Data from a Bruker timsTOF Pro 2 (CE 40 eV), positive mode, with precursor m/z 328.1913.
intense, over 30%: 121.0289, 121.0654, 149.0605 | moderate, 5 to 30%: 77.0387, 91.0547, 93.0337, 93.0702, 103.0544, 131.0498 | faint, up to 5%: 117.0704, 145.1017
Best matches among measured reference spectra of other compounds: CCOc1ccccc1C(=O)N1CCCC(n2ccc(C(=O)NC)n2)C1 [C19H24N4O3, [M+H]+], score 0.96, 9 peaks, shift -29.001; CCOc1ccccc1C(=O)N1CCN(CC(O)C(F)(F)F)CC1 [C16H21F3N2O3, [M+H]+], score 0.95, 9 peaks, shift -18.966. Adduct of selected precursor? [M+H]+. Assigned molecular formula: C20H25NO3. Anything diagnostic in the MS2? 91.0547 = benzyl/tropylium, 77.0387 = phenyl. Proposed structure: CCOc1ccccc1C(=O)NCC(C)(CO)Cc1ccccc1.
